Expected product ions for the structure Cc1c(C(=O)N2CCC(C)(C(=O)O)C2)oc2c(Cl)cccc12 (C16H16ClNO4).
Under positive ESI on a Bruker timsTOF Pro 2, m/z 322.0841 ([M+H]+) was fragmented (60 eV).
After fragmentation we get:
74.0167 3
75.0242 13
101.0395 81 C8H5+
102.0473 85 C8H6+
114.0472 7 C9H6+
129.0454 5
137.0161 100 C8H6Cl+
149.0158 16 C9H6Cl+
165.0110 27 C9H6ClO+
193.0059 85 C10H6ClO2+
CCS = 172.1
